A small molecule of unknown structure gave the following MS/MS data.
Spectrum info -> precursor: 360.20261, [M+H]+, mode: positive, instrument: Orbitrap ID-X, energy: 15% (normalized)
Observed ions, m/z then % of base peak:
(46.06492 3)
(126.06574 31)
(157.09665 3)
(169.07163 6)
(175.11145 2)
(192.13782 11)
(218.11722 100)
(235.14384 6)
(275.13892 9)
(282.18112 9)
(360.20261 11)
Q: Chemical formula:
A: C18H25N5O3
Q: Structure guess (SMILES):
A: COc1cccc(C2CCN(C(=O)NCc3nc(N(C)C)no3)CC2)c1
